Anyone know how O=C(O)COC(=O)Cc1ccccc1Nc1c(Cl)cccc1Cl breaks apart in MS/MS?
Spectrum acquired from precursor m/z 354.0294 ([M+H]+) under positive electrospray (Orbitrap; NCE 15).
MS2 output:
250.0179 (100) <C13H10Cl2N+>, 278.0129 (61) <C14H10Cl2NO+>, 215.0492 (29), 354.0280 (7) <C16H14Cl2NO4+>, 214.0421 (4) <C13H9ClN+>
